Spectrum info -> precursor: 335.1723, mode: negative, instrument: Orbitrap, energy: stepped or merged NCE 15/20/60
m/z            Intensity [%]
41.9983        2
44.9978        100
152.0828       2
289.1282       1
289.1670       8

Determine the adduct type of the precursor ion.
[M+HCOO]-
Formula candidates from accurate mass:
C15H22N4O2 (-0.6 ppm), C10H22F4N4O (+3.9 ppm), C14H26O6 (+4.0 ppm), C12H23FN4O3 (-4.6 ppm), C8H19FN10O (+4.7 ppm); 8 CHNOPSFCl formulas within 5 ppm
Which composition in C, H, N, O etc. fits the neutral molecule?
C15H22N4O2
Main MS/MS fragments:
289.1670 C15H21N4O2-
Which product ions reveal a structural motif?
41.9983 = cyanate
What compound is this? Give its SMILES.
Cc1noc(C)c1C(C)(C)NC(=O)c1cnn(C(C)C)c1
